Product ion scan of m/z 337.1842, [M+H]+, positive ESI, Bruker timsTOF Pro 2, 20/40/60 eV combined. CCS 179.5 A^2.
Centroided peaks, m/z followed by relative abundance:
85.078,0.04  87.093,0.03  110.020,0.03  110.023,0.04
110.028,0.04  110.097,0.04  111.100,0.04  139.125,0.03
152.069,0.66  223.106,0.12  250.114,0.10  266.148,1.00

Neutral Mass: 336.1773
Precursor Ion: C14H24F3N4O2+
Fragments: 266.148 C11H19F3N3O+, 223.106 C9H14F3N2O+, 152.069 C6H9F3N+, 110.097 C7H12N+, 85.078 C4H9N2+
Formula: C14H23F3N4O2
Rdbe: 4
Groups: lactam; tertiary amine; urea; piperazine; trifluoromethyl
Name: N-ethyl-4-[2-oxo-1-(2,2,2-trifluoroethyl)piperidin-3-yl]piperazine-1-carboxamide
Smiles: CCNC(=O)N1CCN(C2CCCN(CC(F)(F)F)C2=O)CC1
